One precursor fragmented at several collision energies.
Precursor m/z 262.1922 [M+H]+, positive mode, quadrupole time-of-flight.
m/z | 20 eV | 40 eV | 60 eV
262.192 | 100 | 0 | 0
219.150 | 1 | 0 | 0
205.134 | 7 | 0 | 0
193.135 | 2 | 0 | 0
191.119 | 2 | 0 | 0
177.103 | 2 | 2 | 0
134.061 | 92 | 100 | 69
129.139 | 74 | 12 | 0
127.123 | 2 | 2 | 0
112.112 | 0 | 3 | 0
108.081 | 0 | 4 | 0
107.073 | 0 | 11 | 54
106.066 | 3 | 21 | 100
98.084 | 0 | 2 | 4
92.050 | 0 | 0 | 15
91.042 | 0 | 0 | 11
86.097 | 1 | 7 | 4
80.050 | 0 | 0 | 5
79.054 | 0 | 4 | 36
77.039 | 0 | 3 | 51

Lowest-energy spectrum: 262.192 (C15H24N3O+) on top. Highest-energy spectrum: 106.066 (C7H8N+) on top.
fragments	134.061 C8H8NO+, 129.139 C7H17N2+, 107.073 C7H9N+, 106.066 C7H8N+, 92.050 C6H6N+, 91.042 C6H5N+, 79.054 C6H7+, 77.039 C6H5+
formula	C15H23N3O
smiles	CCC1CN(C)CCN1C(=O)Cc1ccc(C)nc1
